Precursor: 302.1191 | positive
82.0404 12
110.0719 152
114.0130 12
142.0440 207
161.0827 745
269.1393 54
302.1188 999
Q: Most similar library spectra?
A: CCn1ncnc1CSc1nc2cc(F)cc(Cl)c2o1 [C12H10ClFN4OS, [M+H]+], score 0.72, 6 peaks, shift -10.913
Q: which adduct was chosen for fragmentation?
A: [M+H]+
Q: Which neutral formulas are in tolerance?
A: C11H22Cl2FN3O (-1.9 ppm), C13H15N7S (+2.9 ppm), C11H25Cl2N3S (-9.3 ppm); 40 CHNOPSFCl formulas within 10 ppm
Q: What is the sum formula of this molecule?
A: C13H15N7S
Q: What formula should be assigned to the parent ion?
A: C13H16N7S+
Q: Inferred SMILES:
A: CCn1ncnc1CSc1nnc(-c2cccnc2)n1C
Q: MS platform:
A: Bruker timsTOF Pro 2
Q: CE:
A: 20 eV
Q: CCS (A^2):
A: 170.7
